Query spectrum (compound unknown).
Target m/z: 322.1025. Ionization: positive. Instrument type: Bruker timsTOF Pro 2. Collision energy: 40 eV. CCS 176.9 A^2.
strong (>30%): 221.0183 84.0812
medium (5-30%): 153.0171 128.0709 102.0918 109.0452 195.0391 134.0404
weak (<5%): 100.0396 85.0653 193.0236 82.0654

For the [M+H]+ case the neutral comes to 322.1025 - 1.0073 = 321.0952 Da.
Accurate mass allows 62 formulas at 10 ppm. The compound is C15H16FN3O2S (+1.5 ppm, 9 rings plus double bonds).
Assigned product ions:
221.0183 C10H6FN2OS+, loss of C5H11NO
195.0391 C9H8FN2S+, loss of C6H9NO2
128.0709 C6H10NO2+, loss of C9H7FN2S
109.0452 C7H6F+, loss of C8H11N3O2S; fluorobenzyl
102.0918 C5H12NO+, loss of C10H5FN2OS
84.0812 C5H10N+, loss of C10H7FN2O2S; tetrahydropyridinium (piperidine type)
Assigned: N-[5-(2-fluorophenyl)-1,3-thiazol-2-yl]-4-hydroxypiperidine-1-carboxamide / C15H16FN3O2S / O=C(Nc1ncc(-c2ccccc2F)s1)N1CCC(O)CC1
